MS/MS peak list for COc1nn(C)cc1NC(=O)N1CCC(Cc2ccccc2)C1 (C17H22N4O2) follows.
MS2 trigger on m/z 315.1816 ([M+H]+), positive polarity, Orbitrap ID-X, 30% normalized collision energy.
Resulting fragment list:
91.0540=0.06 95.0238=0.03 117.0697=0.06 143.0855=0.05 145.1012=0.28 154.0612=0.02 162.1279=1.00 165.1024=0.04 188.1074=0.06 315.1827=0.05
